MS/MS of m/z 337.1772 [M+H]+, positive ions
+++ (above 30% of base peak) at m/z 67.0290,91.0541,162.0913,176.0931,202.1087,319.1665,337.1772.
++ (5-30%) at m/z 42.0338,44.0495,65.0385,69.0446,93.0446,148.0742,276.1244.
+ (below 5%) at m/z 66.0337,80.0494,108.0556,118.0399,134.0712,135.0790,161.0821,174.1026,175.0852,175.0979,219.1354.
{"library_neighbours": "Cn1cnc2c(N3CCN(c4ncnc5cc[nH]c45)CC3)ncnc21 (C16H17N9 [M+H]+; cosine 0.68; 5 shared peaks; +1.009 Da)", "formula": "C18H20N6O", "diagnostic_ions": "91.0541 = benzyl/tropylium", "groups": "amide; benzene ring; pyrazole; pyrimidine", "smiles": "Cc1nc(NCCNC(=O)Cc2ccccc2)cc(-n2cccn2)n1", "instrument": "Orbitrap ID-X, MSn scans merged into one pseudo-MS2", "collision_energy": "merged NCE 20/30/40/45/60"}
